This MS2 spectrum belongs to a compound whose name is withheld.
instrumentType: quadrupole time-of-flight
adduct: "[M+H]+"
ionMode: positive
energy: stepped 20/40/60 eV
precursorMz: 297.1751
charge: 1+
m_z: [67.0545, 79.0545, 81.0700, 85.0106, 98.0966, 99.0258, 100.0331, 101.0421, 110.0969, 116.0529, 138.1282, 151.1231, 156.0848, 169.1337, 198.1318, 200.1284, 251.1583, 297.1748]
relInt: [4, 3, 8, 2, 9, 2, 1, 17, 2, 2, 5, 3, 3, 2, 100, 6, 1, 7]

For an [M+H]+ ion, the uncharged species has mass 297.1751 - 1.0073 = 296.1678 Da.
10 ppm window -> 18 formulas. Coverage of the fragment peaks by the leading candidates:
C11H25FN4O2S -1.4 ppm, 96%
C14H24N4OS +2.5 ppm, 96%
C12H29N2O2PS -3.1 ppm, 93%
C11H22F2N4O3 +6.2 ppm, 84%
Tied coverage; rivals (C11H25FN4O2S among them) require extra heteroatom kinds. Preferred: C14H24N4OS, +2.5 ppm, RDBE 5.
What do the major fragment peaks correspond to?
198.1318 C11H20NS+, loss of C3H5N3O
138.1282 C9H16N+, loss of C5H9N3OS
101.0421 C5H9S+, loss of C9H16N4O
98.0966 C6H12N+, loss of C8H13N3OS
81.0700 C6H9+, loss of C8H16N4OS
79.0545 C6H7+, loss of C8H18N4OS
67.0545 C5H7+, loss of C9H18N4OS
Explained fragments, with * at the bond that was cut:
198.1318 *C1CCCCC1NC1CCSCC1
101.0421 *C1CCSCC1
98.0966 *NC1CCCCC1*
81.0700 *C1CCCCC1*
Match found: C14H24N4OS / OCc1cn(C2CCCCC2NC2CCSCC2)nn1
